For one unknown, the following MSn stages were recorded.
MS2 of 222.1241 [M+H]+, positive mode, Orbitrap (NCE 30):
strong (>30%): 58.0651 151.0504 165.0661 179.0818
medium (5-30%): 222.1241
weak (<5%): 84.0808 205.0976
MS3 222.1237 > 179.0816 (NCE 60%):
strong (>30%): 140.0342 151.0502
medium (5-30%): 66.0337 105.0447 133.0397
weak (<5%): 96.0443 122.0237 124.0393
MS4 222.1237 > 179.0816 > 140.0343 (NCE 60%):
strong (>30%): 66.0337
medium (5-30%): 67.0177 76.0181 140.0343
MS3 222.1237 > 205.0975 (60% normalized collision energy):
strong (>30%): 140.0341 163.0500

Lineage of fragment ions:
C11H16N3O2+ -(C2H5N)-> C9H11N2O2+
C11H16N3O2+ -(H3N)-> C11H13N2O2+
Deduce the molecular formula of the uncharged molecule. C11H15N3O2
Report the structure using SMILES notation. O=C(O)c1ccnc(N2CCCNCC2)c1
